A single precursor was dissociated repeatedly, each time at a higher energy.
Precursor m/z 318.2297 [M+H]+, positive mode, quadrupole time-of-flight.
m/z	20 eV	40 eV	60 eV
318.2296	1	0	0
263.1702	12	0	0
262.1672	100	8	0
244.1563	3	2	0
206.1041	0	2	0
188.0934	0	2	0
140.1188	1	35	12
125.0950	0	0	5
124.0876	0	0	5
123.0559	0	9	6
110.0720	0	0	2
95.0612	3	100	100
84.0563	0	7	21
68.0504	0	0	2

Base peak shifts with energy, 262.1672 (C13H20N5O+) first, then 95.0612 (C5H7N2+) at the top of the ramp.
{"fragments": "262.1672 C13H20N5O+, 140.1188 C7H14N3+, 95.0612 C5H7N2+", "formula": "C17H27N5O", "smiles": "Cn1cc(CC(=O)Nc2cc(C(C)(C)C)nn2C(C)(C)C)cn1"}
